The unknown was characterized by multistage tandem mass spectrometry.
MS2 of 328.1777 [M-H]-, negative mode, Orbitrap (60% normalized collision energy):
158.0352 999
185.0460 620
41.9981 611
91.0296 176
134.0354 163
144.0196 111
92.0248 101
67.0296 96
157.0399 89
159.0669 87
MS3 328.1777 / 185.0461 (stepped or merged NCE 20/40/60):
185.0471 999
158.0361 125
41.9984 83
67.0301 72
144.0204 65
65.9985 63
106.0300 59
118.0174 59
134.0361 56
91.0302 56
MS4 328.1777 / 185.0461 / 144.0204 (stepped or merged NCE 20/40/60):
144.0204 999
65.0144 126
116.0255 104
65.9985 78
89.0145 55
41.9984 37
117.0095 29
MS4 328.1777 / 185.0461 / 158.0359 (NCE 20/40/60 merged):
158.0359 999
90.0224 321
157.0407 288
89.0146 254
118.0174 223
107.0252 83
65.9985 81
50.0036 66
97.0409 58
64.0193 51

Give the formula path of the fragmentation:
C17H22N5O2-, minus C8H17NO gives C9H5N4O-, minus C2H3N gives C7H2N3O-
C17H22N5O2-, minus C8H17NO gives C9H5N4O-, minus CHN gives C8H4N3O-
FORMULA: C17H23N5O2
SMILES: C1CN(C(=O)Nc2ccc(-n3cccn3)nc2)CCC1(C)COC
